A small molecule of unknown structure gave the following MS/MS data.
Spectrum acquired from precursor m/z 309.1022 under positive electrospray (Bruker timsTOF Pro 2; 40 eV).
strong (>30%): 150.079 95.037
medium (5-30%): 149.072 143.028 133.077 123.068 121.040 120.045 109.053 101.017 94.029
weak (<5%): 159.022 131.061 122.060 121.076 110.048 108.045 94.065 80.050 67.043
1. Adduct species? [M+H]+
2. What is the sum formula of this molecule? C13H16N4O3S
3. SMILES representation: c12ncccc1N(S(=O)(=O)c1cn(C)c(C)n1)CC(C)O2
4. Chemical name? 1,2-dimethyl-4-({3-methyl-1H,2H,3H-pyrido[2,3-b][1,4]oxazin-1-yl}sulfonyl)-1H-imidazole
